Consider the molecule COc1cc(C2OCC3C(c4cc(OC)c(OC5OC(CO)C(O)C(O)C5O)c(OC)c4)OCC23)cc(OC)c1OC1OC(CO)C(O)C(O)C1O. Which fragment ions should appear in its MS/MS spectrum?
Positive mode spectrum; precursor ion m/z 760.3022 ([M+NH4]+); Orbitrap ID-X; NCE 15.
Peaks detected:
strong (>30%): 265.1072 [C14H17O5+]
medium (5-30%): 205.0863 [C12H13O3+] 235.0968 [C13H15O4+] 401.1600 [C22H25O7+]
weak (<5%): 180.0870 419.1705 [C22H27O8+]
